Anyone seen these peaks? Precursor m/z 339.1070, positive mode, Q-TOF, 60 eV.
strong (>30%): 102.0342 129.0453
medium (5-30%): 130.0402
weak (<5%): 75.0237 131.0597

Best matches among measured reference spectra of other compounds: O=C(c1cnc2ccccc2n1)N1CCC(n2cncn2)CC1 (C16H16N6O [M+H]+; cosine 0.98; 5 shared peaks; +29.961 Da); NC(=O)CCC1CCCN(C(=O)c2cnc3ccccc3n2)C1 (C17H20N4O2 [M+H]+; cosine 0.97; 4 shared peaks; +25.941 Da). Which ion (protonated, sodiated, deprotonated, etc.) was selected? [M+H]+. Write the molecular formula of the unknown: C15H13F3N4O2. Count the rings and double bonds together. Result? 10. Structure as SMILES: NC(=O)C1CN(C(=O)c2cnc3ccccc3n2)CC1C(F)(F)F.
